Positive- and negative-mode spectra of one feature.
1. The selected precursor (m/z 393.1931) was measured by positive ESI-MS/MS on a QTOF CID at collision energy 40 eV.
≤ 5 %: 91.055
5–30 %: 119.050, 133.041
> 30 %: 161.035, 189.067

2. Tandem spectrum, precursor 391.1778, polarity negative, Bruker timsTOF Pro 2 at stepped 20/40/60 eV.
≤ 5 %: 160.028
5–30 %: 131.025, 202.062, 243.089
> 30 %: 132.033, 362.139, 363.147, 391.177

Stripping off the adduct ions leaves 392.1858 from 393.1931 as [M+H]+; 392.1851 from 391.1778 as [M-H]-.
- What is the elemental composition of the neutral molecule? C22H24N4O3
- Key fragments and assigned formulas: from the [M+H]+ precursor, 189.067 C10H9N2O2+; 161.035 C8H5N2O2+; 133.041 C7H5N2O+; 119.050 C8H7O+; 91.055 C7H7+
- Compound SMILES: CCOc1nc2cc(C(=O)N3CCN(C(=O)c4ccc(C)cc4)CC3)ccc2[nH]1
